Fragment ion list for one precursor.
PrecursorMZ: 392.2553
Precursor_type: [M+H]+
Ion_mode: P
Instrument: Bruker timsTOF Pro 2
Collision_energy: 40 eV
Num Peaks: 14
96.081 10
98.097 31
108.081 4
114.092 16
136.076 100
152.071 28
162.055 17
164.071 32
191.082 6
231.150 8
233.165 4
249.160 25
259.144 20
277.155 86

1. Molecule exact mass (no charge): 391.2471
2. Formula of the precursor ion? C21H34N3O4+
3. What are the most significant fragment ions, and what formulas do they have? 277.155 C15H21N2O3+; 259.144 C15H19N2O2+; 249.160 C14H21N2O2+; 164.071 C9H10NO2+; 162.055 C9H8NO2+; 136.076 C8H10NO+; 114.092 C6H12NO+; 98.097 C6H12N+
4. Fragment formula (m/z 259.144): C15H19N2O2+
5. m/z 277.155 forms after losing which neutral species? C6H13NO
6. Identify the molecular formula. C21H33N3O4
7. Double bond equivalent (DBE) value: 7
8. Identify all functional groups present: amide, alcohol, piperidine
9. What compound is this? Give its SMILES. C1CCN(C(=O)Cc2c(C(=O)N3CCCC(C)(O)C3)c(C)cn2C)CC1(C)O
